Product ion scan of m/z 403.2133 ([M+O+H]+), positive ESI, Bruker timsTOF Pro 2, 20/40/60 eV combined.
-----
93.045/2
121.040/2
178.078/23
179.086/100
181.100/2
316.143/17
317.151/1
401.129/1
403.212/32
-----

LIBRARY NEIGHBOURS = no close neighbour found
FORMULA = C24H26N4O
SMILES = Cc1cnc(C(=O)NCc2ccccc2-c2ccc(CN3CCCC3)cc2)cn1
